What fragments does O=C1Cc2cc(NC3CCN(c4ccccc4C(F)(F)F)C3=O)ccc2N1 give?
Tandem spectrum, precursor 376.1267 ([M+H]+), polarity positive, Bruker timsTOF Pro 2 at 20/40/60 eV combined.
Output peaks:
intense: 120.0689 148.0638 175.0872. moderate: 105.0459 119.0610 154.0467 [C8H6F2N+] 174.0529 [C8H7F3N+] 215.0820 [C12H11N2O2+] 316.1085 [C19H14N3O2+] 376.1274 [C19H17F3N3O2+]. faint: 127.0359 [C7H5F2+] 147.0556 [C8H7N2O+] 147.0923 187.0508 [C10H7N2O2+] 187.0871 [C11H11N2O+] 336.1149 [C19H15FN3O2+] 348.1325 [C18H17F3N3O+] 356.1218 [C19H16F2N3O2+].
Collision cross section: 187.6
